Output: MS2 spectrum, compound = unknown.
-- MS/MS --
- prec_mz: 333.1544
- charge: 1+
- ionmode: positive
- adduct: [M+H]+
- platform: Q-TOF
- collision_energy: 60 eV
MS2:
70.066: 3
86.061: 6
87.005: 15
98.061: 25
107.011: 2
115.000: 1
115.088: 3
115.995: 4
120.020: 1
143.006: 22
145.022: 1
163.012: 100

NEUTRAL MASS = 332.1460
PRECURSOR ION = C14H20F3N4O2+
FRAGMENTS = 163.012 C5H2F3N2O+, 98.061 C5H8NO+, 86.061 C4H8NO+
DIAGNOSTIC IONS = 70.066 = pyrrolinium (proline/pyrrolidine immonium)
FORMULA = C14H19F3N4O2
RDBE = 6
GROUPS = amide; pyrrolidine; pyrazole; trifluoromethyl
SMILES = CC(C)(C)n1ncc(C(=O)N2CCC(C(N)=O)C2)c1C(F)(F)F
